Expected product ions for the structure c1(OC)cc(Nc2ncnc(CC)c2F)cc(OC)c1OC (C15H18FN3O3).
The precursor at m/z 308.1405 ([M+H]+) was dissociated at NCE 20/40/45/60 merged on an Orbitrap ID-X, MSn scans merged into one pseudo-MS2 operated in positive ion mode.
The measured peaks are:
234.1037|100;
274.0987|61;
308.1410|59;
167.0615|50;
214.0975|47;
262.0986|46;
278.0936|41;
249.0908|37;
292.1093|34;
152.0379|31;
246.1037|26;
247.1114|25;
218.1089|23;
208.0880|20;
125.0508|17;
126.0586|17;
226.0975|16;
171.0791|15;
166.0775|11;
186.1025|10
